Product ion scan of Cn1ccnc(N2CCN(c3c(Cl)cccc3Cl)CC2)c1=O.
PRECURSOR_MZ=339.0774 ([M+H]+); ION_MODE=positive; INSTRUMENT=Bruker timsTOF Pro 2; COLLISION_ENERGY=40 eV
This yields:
# +++ > 30 %
152.083, 125.071
# ++ 5–30 %
188.003, 178.098, 153.034, 150.067, 135.056, 118.065, 111.056, 97.076
# + ≤ 5 %
83.060
CCS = 174.9
